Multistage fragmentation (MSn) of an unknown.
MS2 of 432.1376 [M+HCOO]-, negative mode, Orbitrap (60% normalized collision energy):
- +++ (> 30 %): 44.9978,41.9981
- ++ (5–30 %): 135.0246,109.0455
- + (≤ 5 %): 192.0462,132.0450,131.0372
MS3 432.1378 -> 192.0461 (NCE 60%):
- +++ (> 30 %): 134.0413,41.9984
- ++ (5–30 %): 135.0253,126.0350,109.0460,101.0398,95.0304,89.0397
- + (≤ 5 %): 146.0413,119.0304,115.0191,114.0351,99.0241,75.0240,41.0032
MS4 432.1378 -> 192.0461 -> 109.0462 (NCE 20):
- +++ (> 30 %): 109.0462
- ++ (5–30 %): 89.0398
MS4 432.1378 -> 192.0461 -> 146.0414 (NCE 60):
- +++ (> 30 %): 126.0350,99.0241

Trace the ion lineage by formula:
C21H20F2N3O5- -(C11H13FN2O3)-> C10H7FNO2- -(C3HNO2)-> C7H6F-
C21H20F2N3O5- -(C11H13FN2O3)-> C10H7FNO2- -(CH2O2)-> C9H5FN-
Which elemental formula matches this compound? C20H19F2N3O3. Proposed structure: O=C(Cc1cccc(F)c1)NCC(=O)N1CCNC(=O)C1c1ccccc1F.
